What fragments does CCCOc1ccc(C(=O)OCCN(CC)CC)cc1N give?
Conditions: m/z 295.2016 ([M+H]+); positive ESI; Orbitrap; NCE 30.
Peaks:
72.0807[0.04] "C4H10N+"; 100.1120[1.00] "C6H14N+"; 136.0394[0.12] "C7H6NO2+"; 178.0865[0.50] "C10H12NO2+"; 180.0658[0.06] "C9H10NO3+"; 222.1130[0.26] "C12H16NO3+"
